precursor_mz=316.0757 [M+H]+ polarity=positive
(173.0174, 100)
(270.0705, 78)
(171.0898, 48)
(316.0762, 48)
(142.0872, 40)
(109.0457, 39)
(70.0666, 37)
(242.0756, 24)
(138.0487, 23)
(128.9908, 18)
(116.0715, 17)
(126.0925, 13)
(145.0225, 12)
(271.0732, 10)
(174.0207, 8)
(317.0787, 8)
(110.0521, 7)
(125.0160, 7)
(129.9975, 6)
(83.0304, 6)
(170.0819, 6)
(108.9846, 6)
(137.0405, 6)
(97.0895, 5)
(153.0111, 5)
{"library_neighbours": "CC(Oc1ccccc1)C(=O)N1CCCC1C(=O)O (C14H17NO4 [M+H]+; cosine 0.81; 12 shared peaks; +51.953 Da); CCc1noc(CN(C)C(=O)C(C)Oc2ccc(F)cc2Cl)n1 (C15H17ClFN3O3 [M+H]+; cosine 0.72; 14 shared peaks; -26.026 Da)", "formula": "C14H15ClFNO4", "fragments": "270.0705 C13H14ClFNO2+, 173.0174 C8H7ClFO+, 171.0898 C8H13NO3+, 142.0872 C7H12NO2+, 109.0457 C7H6F+", "neutral_losses": "CH2O2 (formic acid (or H2O + CO)) to 270.0705", "diagnostic_ions": "109.0457 = fluorobenzyl; 70.0666 = pyrrolinium (proline/pyrrolidine immonium)", "smiles": "CC(Oc1ccc(F)cc1Cl)C(=O)N1CCCC1C(=O)O", "instrument": "Bruker timsTOF Pro 2", "collision_energy": "20/40/60 eV combined"}
